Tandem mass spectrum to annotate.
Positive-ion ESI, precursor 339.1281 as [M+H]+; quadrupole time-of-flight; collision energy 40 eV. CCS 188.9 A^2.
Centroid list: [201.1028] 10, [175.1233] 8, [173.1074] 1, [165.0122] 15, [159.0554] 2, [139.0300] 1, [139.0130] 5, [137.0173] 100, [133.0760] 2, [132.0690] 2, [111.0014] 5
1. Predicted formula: C18H18N4OS
2. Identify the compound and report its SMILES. CCCn1ccc2cc(NC(=O)Cc3cn4ccsc4n3)ccc21
3. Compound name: 2-{imidazo[2,1-b][1,3]thiazol-6-yl}-N-(1-propyl-1H-indol-5-yl)acetamide
